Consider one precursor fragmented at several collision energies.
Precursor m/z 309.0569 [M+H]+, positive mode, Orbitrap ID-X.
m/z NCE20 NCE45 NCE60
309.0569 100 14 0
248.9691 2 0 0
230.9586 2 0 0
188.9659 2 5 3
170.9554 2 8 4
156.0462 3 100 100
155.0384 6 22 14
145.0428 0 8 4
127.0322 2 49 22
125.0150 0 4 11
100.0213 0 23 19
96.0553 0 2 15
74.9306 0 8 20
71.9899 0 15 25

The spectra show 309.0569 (C13H14ClN4OS+) as the strongest signal at low energy, with 156.0462 (C5H8N4S+) taking its place at high energy.
Fragments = 156.0462 C5H8N4S+, 155.0384 C5H7N4S+, 125.0150 C7H6Cl+, 96.0553 C4H6N3+, 71.9899 C2H2NS+
Formula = C13H13ClN4OS
Smiles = O=C(CSC1=NNC2=NCCCN21)c1ccc(Cl)cc1
